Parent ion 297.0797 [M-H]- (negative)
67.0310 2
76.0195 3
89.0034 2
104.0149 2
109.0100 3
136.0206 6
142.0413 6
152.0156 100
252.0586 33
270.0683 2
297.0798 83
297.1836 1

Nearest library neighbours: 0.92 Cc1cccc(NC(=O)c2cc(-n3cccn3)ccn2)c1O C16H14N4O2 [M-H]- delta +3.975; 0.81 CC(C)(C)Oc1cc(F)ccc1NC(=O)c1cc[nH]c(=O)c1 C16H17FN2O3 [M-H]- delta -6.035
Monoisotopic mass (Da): 298.0866
Composition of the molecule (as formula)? C15H11FN4O2
Fragment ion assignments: 152.0156 C7H3FNO2-, 142.0413 C8H4N3-, 136.0206 C7H3FNO-
RDBE: 12
Compound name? N-(5-fluoro-2-hydroxyphenyl)-4-(1H-pyrazol-1-yl)pyridine-2-carboxamide
Annotated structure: O=C(Nc1cc(F)ccc1O)c1cc(-n2cccn2)ccn1
Instrument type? Bruker timsTOF Pro 2
Energy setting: 20/40/60 eV combined
CCS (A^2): 169.3
